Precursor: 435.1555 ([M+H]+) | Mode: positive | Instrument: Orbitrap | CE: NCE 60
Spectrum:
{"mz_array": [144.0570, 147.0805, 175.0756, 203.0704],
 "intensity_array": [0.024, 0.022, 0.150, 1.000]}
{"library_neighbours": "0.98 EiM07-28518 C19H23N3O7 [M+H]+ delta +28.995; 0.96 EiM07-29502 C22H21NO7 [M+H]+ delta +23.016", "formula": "C24H22N2O6", "smiles": "c1ccc2[nH]cc(CC(NC(=O)Cc3c(C)c4c(O)cc(C)cc4oc3=O)C(=O)O)c2c1"}
